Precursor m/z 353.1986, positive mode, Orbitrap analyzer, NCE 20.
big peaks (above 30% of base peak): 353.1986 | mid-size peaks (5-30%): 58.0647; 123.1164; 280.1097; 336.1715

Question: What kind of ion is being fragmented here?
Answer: [M+H]+
Question: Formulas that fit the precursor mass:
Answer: C14H30Cl2N6 (+1.2 ppm), C19H29ClN2O2 (-1.2 ppm), C14H26F2N4O4 (-2.5 ppm), C20H24N4O2 (+4.0 ppm); 18 CHNOPSFCl formulas within 5 ppm
Question: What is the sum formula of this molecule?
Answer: C19H29ClN2O2
Question: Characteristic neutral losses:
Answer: H3N (ammonia) to 336.1715
Question: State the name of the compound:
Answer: 2-(4-chlorophenoxy)-2-methyl-N-(2,2,6,6-tetramethylpiperidin-4-yl)propanamide
Question: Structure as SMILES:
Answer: CC1(C)CC(NC(=O)C(C)(C)Oc2ccc(Cl)cc2)CC(C)(C)N1
